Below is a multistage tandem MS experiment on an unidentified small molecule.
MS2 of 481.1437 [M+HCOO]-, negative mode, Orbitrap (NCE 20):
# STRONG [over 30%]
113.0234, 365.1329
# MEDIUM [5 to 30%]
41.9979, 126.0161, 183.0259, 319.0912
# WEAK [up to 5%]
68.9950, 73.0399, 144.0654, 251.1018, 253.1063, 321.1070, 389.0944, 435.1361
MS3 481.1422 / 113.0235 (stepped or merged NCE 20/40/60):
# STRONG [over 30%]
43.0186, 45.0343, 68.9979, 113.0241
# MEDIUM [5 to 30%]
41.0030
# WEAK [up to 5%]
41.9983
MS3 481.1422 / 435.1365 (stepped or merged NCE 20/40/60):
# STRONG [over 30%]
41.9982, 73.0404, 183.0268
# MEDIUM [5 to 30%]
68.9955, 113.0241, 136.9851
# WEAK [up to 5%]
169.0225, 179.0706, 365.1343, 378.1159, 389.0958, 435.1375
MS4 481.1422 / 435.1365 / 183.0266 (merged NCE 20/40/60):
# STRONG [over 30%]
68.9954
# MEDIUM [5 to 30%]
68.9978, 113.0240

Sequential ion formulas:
C19H24F3N2O9-, minus C14H19F3N2O6 gives C5H5O3-
C19H24F3N2O9-, minus CH2O2 gives C18H22F3N2O7-
{"formula": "C18H23F3N2O7", "smiles": "CCOC(=O)C1C(c2cc(OC)c(OC)c(OC)c2)NC(=O)N(C)C1(O)C(F)(F)F"}
